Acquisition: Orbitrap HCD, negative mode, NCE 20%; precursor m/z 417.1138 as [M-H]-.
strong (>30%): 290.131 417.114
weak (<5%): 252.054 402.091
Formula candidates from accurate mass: C21H18N6O2S (-0.3 ppm), C20H20ClFN4O3 (+0.7 ppm), C26H20F2OS (+1.9 ppm); 111 CHNOPSFCl formulas within 5 ppm
Write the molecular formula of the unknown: C20H20ClFN4O3
Determine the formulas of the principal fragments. 290.131 C15H17FN3O2-
Which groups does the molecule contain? amide, methoxy, benzene ring, indole, piperidine, aryl fluoride, aryl chloride
Assigned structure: COc1ccc(F)c2[nH]c(C(=O)NC3CCN(C(=O)c4cc(Cl)c[nH]4)CC3)cc12
